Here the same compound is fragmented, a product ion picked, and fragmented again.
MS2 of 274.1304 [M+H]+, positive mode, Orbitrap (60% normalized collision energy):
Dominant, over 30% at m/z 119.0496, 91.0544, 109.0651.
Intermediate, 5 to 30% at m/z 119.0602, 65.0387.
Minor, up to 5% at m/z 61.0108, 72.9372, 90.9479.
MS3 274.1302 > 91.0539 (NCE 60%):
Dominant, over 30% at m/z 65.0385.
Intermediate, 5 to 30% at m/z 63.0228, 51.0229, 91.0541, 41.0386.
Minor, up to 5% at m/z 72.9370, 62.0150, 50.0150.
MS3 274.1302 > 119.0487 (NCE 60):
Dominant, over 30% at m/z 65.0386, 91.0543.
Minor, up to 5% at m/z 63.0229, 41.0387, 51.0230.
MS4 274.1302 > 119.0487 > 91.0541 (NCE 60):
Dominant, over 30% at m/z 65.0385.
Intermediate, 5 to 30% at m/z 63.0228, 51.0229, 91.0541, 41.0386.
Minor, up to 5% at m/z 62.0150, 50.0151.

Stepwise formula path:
C13H16N5O2+ -(C6H9N5O2)-> C7H7+
C13H16N5O2+ -(C5H9N5O)-> C8H7O+ -(CO)-> C7H7+
Formula	C13H15N5O2
Smiles	C1COC(c2nn[nH]n2)CN1C(=O)c1ccc(C)cc1
